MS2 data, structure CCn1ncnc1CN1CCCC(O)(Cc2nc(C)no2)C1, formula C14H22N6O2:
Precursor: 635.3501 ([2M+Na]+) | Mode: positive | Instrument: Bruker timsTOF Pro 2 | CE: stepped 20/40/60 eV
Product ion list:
329.170 | 100 "C14H22N6NaO2+"
231.121 | 11 "C10H16N4NaO+"
